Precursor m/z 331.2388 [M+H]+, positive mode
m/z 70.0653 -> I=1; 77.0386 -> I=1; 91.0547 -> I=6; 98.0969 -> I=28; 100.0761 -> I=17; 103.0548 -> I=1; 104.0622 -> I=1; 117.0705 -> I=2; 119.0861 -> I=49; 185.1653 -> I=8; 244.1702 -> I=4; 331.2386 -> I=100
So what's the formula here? C20H30N2O2
Identify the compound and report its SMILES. Cc1ccc(C)c(CC(=O)N2CCCC(CN3CCOCC3)C2)c1
MS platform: Bruker timsTOF Pro 2
Which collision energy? 20/40/60 eV combined
CCS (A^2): 174.4
